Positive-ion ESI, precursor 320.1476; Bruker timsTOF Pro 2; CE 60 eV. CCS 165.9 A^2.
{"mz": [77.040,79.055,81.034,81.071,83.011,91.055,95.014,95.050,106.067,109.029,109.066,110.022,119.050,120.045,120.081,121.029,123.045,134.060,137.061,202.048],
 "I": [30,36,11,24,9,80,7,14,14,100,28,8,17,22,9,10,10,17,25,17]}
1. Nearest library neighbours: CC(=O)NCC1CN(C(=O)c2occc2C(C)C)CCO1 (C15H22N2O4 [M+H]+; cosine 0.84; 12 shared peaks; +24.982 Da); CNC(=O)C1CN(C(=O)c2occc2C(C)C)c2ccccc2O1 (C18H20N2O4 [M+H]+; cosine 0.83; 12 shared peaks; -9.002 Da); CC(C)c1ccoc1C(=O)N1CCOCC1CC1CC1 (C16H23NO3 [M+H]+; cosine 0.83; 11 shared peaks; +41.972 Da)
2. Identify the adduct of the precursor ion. [M+H]+
3. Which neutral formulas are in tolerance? C15H20F3NO3 (+2.5 ppm), C11H19F2N7S (+3.9 ppm), C12H24F3NO3S (-8.1 ppm), C18H17N5O (-9.4 ppm); 37 CHNOPSFCl formulas within 10 ppm
4. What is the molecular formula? C15H20F3NO3
5. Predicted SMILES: CC(C)c1ccoc1C(=O)N(CC(F)(F)F)C1CCCOC1
6. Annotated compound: N-(oxan-3-yl)-3-(propan-2-yl)-N-(2,2,2-trifluoroethyl)furan-2-carboxamide
